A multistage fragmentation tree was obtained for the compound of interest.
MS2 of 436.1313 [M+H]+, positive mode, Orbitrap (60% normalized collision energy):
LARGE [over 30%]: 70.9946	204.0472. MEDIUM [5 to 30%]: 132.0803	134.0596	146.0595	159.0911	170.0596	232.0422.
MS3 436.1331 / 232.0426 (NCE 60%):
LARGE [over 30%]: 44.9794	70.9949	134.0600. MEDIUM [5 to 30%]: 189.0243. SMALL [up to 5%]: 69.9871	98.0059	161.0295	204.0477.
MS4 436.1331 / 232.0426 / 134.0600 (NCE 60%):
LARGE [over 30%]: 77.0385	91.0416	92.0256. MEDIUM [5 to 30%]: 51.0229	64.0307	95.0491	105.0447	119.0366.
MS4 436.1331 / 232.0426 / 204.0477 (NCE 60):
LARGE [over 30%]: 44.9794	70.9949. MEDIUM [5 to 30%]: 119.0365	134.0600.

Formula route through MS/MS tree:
C23H22N3O4S+, minus C11H12N2O2 gives C12H10NO2S+, minus CO gives C11H10NOS+
Q: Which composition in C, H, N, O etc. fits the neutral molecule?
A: C23H21N3O4S
Q: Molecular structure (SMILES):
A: c1(CC(=O)NC(Cc2c[nH]c3ccccc23)C(=O)O)csc(-c2cccc(OC)c2)n1
